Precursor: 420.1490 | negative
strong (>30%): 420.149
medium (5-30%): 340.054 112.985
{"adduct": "[M+Cl]-", "formula": "C21H24FN3O3", "smiles": "COc1ccc(CCNC(=O)NCC2CC(=O)N(c3ccc(F)cc3)C2)cc1", "instrument": "Orbitrap ID-X", "collision_energy": "NCE 15%"}
